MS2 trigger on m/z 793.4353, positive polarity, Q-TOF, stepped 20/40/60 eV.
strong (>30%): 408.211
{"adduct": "[2M+Na]+", "formula": "C19H27N7O2"}
